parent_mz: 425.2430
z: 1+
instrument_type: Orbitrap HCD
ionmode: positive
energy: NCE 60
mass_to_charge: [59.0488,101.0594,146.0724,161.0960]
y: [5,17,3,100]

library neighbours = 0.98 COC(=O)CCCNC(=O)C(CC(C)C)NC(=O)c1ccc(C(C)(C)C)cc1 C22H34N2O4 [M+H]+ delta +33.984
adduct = [M+H]+
neutral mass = 424.2362
candidate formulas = C23H34F2N2OS (-0.6 ppm), C25H32N2O4 (-1.1 ppm), C20H41ClN2OS2 (+2.0 ppm), C18H34F6N2S (+2.4 ppm); 40 CHNOPSFCl formulas within 5 ppm
formula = C25H32N2O4
precursor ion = C25H33N2O4+
fragments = 161.0960 C11H13O+, 101.0594 C5H9O2+, 59.0488 C3H7O+
rdbe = 11
groups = ester; amide; methoxy; benzene ring
smiles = COC(=O)CCCNC(=O)C(Cc1ccccc1)NC(=O)c1ccc(C(C)(C)C)cc1
